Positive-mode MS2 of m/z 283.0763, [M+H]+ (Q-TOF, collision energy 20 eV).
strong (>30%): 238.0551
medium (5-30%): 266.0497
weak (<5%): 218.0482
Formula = C12H12ClFN4O
Neutral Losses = H3N (ammonia) to 266.0497, CH3NO (formamide (or NH3 + CO)) to 238.0551
Name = (2S,4R)-1-(5-chloro-3-cyano-4-methylpyridin-2-yl)-4-fluoropyrrolidine-2-carboxamide
Smiles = Cc1c(Cl)cnc(N2CC(F)CC2C(N)=O)c1C#N
